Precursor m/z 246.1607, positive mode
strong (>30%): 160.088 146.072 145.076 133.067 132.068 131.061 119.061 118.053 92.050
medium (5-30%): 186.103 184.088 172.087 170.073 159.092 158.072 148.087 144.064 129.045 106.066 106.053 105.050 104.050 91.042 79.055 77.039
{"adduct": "[M+H]+", "neutral_mass": "245.1528", "candidate_formulas": "C11H20FN3O2 (-2.2 ppm), C14H19N3O (+2.5 ppm), C12H24NO2P (-4.3 ppm), C9H19F4N3 (+7.8 ppm), C7H16FN9 (+8.8 ppm); 6 CHNOPSFCl formulas within 10 ppm", "formula": "C14H19N3O", "fragments": "132.068 C8H8N2+; 131.061 C8H7N2+; 119.061 C7H7N2+", "groups": "alcohol, benzene ring, piperidine, imidazole", "name": "[1-(1-methyl-1H-1,3-benzodiazol-2-yl)piperidin-4-yl]methanol", "smiles": "c1(N2CCC(CO)CC2)nc2ccccc2n1C", "instrument": "Bruker timsTOF Pro 2", "collision_energy": "60 eV", "ccs": "157.9"}
